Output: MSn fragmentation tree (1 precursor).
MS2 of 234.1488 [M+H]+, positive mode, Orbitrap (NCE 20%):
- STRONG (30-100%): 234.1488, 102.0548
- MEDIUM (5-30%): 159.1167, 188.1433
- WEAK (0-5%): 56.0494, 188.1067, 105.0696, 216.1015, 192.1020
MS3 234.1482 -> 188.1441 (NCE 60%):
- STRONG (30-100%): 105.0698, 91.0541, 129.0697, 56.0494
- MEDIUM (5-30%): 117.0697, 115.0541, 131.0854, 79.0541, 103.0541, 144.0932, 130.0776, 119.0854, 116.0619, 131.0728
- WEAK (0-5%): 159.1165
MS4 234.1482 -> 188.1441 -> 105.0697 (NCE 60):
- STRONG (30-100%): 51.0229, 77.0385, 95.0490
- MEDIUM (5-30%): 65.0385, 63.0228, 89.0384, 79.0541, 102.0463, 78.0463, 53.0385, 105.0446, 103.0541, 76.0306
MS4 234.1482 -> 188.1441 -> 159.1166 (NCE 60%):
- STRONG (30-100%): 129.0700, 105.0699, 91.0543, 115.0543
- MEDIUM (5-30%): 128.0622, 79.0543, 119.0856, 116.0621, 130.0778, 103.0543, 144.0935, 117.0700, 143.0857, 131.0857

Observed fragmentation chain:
C14H20NO2+ -(CH2O2)-> C13H18N+ -(C5H9N)-> C8H9+
C14H20NO2+ -(CH2O2)-> C13H18N+ -(CH3N)-> C12H15+
Anyone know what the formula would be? C14H19NO2. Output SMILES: c1cccc(C)c1C1CC(C)N(CC(=O)O)C1.
